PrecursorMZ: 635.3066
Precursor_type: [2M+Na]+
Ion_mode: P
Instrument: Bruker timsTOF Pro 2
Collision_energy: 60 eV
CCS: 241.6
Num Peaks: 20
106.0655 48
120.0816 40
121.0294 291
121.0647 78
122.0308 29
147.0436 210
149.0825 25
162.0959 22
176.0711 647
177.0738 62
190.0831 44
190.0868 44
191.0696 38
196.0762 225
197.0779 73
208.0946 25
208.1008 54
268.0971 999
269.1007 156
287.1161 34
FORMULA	C16H22N2O4
FRAGMENTS	191.0696 C11H11O3+, 190.0868 C11H12NO2+, 176.0711 C10H10NO2+, 147.0436 C9H7O2+, 121.0647 C8H9O+, 121.0294 C7H5O2+, 120.0816 C8H10N+, 106.0655 C7H8N+
SMILES	CCCCC(NC(=O)c1cc(NC(C)=O)ccc1C)C(=O)O
